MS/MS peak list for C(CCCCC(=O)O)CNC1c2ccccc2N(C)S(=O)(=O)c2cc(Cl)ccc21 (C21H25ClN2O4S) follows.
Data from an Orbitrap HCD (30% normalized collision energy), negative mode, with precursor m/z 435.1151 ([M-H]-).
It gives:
**Strong** 371.1519
**Medium** 124.0761, 131.0607, 140.0710, 142.0866, 144.1022, 226.0418
**Weak** 97.0653, 125.0601, 133.0763, 215.1545, 230.0731, 243.0684, 245.0839, 335.1755, 435.1145
